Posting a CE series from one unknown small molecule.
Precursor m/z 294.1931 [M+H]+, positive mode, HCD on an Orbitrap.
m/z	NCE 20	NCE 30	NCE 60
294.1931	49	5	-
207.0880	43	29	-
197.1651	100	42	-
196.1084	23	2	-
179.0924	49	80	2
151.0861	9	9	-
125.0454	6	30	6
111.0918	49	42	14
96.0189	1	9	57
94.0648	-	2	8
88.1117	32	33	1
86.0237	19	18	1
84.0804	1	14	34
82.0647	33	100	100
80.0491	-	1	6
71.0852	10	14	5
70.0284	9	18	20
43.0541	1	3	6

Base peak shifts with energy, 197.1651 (C11H21N2O+) first, then 82.0647 (C5H8N+) at the top of the ramp.
1. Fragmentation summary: 207.0880 C9H11N4O2+; 197.1651 C11H21N2O+; 179.0924 C8H11N4O+; 125.0454 C4H5N4O+; 111.0918 C6H11N2+; 96.0189 C3H2N3O+; 88.1117 C5H14N+; 84.0804 C5H10N+
2. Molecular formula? C14H23N5O2
3. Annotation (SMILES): CC(C)C(C)NC(=O)C1CCN(C(=O)c2cn[nH]n2)CC1
